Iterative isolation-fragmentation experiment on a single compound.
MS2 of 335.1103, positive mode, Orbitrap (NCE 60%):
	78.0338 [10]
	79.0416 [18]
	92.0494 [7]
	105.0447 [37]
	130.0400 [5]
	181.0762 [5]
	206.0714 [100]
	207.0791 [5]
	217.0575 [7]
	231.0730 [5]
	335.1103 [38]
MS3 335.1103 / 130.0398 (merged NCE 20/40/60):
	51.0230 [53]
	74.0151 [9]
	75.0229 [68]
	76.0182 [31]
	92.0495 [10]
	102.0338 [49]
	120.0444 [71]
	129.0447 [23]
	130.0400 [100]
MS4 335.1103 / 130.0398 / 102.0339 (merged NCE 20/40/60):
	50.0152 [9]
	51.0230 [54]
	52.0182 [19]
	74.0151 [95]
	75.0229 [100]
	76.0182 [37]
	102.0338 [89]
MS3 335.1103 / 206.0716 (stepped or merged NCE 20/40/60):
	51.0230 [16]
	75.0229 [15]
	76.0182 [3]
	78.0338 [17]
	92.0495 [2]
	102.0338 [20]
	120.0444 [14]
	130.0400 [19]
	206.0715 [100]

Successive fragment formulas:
C19H13F2N4+, minus C6H5F2N gives C13H8N3+
PRECURSOR_TYPE:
[M+H]+
Q: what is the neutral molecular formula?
C19H12F2N4
Proposed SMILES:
Fc1ccc(Nc2nc(-c3ccncc3)nc3ccccc23)cc1F
